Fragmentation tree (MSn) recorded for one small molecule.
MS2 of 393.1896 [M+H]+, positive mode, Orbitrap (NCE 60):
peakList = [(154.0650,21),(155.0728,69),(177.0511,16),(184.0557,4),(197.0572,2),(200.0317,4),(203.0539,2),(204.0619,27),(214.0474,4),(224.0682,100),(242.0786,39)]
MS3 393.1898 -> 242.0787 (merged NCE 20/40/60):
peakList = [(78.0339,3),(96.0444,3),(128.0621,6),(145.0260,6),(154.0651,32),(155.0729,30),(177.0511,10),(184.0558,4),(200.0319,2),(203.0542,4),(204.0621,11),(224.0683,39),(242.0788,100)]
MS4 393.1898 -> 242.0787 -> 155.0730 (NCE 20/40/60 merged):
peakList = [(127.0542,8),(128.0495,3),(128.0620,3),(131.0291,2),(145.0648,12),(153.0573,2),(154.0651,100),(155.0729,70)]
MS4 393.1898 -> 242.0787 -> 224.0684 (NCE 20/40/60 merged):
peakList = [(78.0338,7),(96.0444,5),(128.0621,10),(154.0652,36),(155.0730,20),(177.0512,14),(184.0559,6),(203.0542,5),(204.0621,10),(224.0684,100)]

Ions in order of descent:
C20H24F3N4O+ -(C8H13N3)-> C12H11F3NO+ -(CH2F3O)-> C11H9N+
C20H24F3N4O+ -(C8H13N3)-> C12H11F3NO+ -(H2O)-> C12H9F3N+
{"formula": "C20H23F3N4O", "smiles": "O=C(c1ccc(C(F)(F)F)cc1N1CCCC1)N1CCC(c2cn[nH]c2)CC1"}
